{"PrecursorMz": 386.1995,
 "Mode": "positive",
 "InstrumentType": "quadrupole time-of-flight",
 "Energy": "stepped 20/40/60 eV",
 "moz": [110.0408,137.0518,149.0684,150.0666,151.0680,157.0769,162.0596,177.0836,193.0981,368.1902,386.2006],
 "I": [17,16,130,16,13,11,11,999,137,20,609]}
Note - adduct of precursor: [M+H]+. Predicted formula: C20H24FN5O2. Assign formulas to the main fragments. 193.0981 C10H13N2O2+; 177.0836 C10H10FN2+. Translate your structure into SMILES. CC1Cc2c(C(=O)NCCc3nc4c(F)cccc4n3C)nn(C)c2C(C)O1.
